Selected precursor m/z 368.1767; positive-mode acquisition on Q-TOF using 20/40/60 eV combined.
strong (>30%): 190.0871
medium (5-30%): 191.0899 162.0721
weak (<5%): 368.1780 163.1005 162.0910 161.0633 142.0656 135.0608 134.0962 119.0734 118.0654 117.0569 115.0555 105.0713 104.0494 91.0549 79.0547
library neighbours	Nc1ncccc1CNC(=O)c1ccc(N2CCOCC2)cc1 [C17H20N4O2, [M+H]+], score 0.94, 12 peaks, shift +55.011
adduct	[M+H]+
formula	C21H22FN3O2
precursor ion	C21H23FN3O2+
rdbe	12
groups	amide, aniline nitrogen, benzene ring, indole, morpholine, aryl fluoride
smiles	O=C(NCCc1c[nH]c2cc(F)ccc12)c1ccc(N2CCOCC2)cc1
name	N-[2-(6-fluoro-1H-indol-3-yl)ethyl]-4-(morpholin-4-yl)benzamide
